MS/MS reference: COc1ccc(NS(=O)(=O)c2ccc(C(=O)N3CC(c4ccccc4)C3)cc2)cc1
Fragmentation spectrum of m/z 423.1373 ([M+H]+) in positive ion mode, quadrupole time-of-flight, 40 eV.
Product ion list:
(91.054, 0.51)
(104.026, 0.17)
(108.045, 0.22)
(117.070, 0.24)
(122.060, 1.00)
(123.068, 0.37)
(183.069, 0.09)
(198.092, 0.24)
(226.087, 0.74)
(237.115, 0.73)
CCS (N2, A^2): 210.7
